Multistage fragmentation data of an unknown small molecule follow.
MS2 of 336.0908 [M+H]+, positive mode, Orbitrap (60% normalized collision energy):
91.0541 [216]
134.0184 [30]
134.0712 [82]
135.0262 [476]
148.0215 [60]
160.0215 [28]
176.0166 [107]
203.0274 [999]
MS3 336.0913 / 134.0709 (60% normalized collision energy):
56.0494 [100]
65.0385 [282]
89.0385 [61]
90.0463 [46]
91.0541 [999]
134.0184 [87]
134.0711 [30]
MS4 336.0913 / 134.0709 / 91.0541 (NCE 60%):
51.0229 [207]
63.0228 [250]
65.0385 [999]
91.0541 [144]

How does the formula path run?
C17H14N5OS+, minus C10H6N2OS gives C7H8N3+, minus HN3 gives C7H7+
1. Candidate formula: C17H13N5OS
2. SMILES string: c1(-c2csc(NC(=O)c3ccc4nc(C)cn4n3)n2)ccccc1
